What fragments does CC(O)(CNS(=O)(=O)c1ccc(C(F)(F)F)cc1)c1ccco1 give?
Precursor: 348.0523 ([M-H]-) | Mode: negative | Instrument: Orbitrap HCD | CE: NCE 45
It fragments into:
348.0514|3[C14H13F3NO4S-] 280.0251|49 223.9990|100 216.0632|21 208.9880|87 196.0570|6 161.0212|32 160.0371|32 159.0419|7 145.0263|30[C7H4F3-] 98.0064|9 64.9697|6[HO2S-] 44.9977|4 41.9980|6
